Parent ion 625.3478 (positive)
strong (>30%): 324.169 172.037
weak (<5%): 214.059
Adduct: [2M+Na]+
Formula: C17H23N3O2
Precursor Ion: C34H46N6NaO4+
Fragments: 324.169 C17H23N3NaO2+; 214.059 C9H9N3NaO2+
Groups: pyridine
Smiles: Cc1ccn(Cc2nc(C3CC(C)CC(C)C3)no2)c(=O)c1
Instrument: Bruker timsTOF Pro 2
Collision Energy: 40 eV
Ccs: 245.7
